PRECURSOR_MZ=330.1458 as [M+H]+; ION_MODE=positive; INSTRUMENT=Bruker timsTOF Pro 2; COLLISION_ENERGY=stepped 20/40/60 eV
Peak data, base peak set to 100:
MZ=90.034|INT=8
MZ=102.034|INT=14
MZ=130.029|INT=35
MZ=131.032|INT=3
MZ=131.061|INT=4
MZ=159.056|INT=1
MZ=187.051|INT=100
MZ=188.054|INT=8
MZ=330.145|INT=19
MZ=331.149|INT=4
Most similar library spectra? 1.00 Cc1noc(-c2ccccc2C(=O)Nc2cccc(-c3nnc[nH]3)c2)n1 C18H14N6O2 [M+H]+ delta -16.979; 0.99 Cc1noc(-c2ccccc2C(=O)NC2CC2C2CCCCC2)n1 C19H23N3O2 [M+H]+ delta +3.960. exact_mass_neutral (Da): 329.1376. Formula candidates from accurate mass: C14H20FN3O5 (-0.5 ppm), C17H19N3O4 (+2.9 ppm), C12H25FNO6P (-5.6 ppm); 46 CHNOPSFCl formulas within 10 ppm. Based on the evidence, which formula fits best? C17H19N3O4. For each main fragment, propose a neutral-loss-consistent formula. 187.051 C10H7N2O2+, 130.029 C8H4NO+, 102.034 C7H4N+. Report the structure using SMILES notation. c1(C(=O)NCC2OC(=O)CC2(C)C)ccccc1-c1nc(C)no1. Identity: N-[(3,3-dimethyl-5-oxooxolan-2-yl)methyl]-2-(3-methyl-1,2,4-oxadiazol-5-yl)benzamide.
